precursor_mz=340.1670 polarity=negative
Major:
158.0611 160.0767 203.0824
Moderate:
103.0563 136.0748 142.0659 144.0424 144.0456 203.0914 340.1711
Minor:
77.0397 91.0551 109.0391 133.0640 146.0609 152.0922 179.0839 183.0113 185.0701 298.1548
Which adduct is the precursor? [M-H]-
Which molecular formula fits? C19H23N3O3
What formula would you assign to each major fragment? 203.0824 C11H11N2O2-, 160.0767 C10H10NO-, 158.0611 C10H8NO-, 144.0456 C9H6NO-, 142.0659 C10H8N-, 136.0748 C8H10NO-, 103.0563 C8H7-, 91.0551 C7H7-
What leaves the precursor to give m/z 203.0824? C8H11NO
Predicted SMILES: O=C1CC2(NC(=O)CN3CCc4ccccc4C3=O)CCCCC2N1
What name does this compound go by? rac-N-[(3aR,7aS)-2-oxo-octahydro-1H-indol-3a-yl]-2-(1-oxo-1,2,3,4-tetrahydroisoquinolin-2-yl)acetamide
MS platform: Bruker timsTOF Pro 2
Energy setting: 40 eV
CCS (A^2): 186.1
